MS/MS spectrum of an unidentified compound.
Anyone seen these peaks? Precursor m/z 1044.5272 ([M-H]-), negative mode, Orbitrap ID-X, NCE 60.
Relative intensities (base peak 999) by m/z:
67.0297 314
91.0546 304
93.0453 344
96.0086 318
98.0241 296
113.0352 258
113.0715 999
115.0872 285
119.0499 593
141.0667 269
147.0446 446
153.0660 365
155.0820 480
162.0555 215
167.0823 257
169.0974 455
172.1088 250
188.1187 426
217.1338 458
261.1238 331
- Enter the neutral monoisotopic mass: 1045.5345
- Formula, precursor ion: C50H70N13O12-
- Label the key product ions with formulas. 261.1238 C14H17N2O3-; 217.1338 C13H17N2O-; 147.0446 C9H7O2-; 119.0499 C8H7O-; 96.0086 C4H2NO2-
- Label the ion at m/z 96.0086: C4H2NO2-
- Single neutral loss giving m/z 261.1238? C36H53N11O9
- Top-ranked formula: C50H71N13O12
- Rings/DBs: 22
- Is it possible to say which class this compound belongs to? Organic acids and derivatives > Carboxylic acids and derivatives > Amino acids, peptides, and analogues
- Structural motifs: carboxylic acid; amide; phenol; primary amine; guanidine; benzene ring; pyrrolidine
- Proposed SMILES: CCC(C)C(NC(=O)C(Cc1ccc(O)cc1)NC(=O)C(NC(=O)C(CCCN=C(N)N)NC(=O)C(N)CC(=O)O)C(C)C)C(=O)NC(Cc1cnc[nH]1)C(=O)N1CCCC1C(=O)NC(Cc1ccccc1)C(=O)O
- What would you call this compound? Angiotensin ii
